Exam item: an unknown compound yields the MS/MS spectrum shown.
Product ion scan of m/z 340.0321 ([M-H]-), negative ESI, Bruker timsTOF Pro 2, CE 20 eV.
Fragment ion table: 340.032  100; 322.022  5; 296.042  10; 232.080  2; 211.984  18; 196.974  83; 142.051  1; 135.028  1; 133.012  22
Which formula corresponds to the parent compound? C14H15NO5S2. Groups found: carboxylic acid; sulfonamide; benzene ring; thiophene. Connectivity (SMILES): O=C(O)C(NS(=O)(=O)c1csc2ccccc12)C1CCOC1.
